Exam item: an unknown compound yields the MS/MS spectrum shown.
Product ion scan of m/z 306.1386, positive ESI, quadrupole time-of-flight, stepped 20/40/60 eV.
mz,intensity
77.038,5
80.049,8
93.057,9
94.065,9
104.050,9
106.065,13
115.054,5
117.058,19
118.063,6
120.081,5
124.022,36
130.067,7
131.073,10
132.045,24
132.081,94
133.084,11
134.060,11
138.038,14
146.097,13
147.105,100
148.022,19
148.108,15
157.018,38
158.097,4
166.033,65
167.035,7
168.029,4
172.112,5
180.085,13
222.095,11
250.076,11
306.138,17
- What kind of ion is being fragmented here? [M+H]+
- Formula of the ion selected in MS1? C14H20N5OS+
- Label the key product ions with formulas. 166.033 C8H8NOS+, 147.105 C10H13N+, 132.081 C9H10N+
- Calculated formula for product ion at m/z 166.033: C8H8NOS+
- Proposed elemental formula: C14H19N5OS
- Annotated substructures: amide; thioether; benzene ring
- Please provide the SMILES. C(=O)(CSc1nnnn1C)Nc1ccccc1C(C)CC
